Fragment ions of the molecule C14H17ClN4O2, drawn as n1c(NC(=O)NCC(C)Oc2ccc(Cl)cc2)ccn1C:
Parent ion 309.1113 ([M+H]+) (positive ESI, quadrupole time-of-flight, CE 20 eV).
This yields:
mz,intensity
98.0714,20
124.0510,41
181.1091,100
186.0688,38
309.1120,38
